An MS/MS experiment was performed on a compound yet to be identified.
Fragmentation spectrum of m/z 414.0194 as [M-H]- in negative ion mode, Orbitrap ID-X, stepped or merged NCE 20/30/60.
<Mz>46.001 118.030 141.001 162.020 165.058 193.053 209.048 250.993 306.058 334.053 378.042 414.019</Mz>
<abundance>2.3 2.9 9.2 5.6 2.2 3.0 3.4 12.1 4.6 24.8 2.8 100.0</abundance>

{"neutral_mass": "415.0281", "precursor_ion": "C20H13ClNO5S-", "fragments": "334.053 C19H12NO3S-, 306.058 C18H12NO2S-, 250.993 C12H8ClO2S-, 162.020 C8H4NO3-, 141.001 C6H5O2S-", "formula": "C20H14ClNO5S", "rdbe": "14", "class": "Benzenoids > Benzene and substituted derivatives > Anilides", "groups": "carboxylic acid, amide, benzene ring, aryl chloride", "smiles": "O=C(Nc1ccccc1C(=O)O)c1cc(S(=O)(=O)c2ccccc2)ccc1Cl"}
